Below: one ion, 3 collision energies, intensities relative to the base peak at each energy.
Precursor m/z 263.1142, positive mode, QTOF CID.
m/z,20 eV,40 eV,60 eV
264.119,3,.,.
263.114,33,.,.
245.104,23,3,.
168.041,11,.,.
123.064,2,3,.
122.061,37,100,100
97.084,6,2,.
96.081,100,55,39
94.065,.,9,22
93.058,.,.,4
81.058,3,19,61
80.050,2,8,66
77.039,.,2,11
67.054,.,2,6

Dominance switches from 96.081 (C6H10N+) to 122.061 (C7H8NO+) across the collision energy range.
adduct	[M+H]+
fragments	245.104 C12H13N4O2+, 168.041 C6H6N3O3+, 122.061 C7H8NO+, 96.081 C6H10N+, 94.065 C6H8N+, 81.058 C5H7N+, 80.050 C5H6N+, 77.039 C6H5+
formula	C12H14N4O3
smiles	Cc1ccc(C(=O)Nc2ccn(CC(=O)O)n2)n1C
